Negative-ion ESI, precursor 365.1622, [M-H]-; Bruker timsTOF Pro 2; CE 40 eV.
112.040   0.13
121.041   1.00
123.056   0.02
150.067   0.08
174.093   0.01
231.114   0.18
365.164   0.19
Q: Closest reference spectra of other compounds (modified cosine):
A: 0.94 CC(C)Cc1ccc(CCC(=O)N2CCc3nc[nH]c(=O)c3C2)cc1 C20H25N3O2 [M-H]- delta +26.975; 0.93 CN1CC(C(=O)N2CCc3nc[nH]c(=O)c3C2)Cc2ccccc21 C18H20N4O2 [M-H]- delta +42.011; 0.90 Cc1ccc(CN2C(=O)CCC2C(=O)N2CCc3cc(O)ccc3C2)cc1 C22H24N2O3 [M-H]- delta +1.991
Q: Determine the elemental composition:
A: C20H22N4O3
Q: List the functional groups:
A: amide; lactam; benzene ring; pyrimidine
Q: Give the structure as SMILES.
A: CN1C(=O)CCC(C(=O)N2CCc3nc[nH]c(=O)c3C2)C1c1ccccc1
Q: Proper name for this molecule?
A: 1-methyl-5-{4-oxo-3H,4H,5H,6H,7H,8H-pyrido[4,3-d]pyrimidine-6-carbonyl}-6-phenylpiperidin-2-one
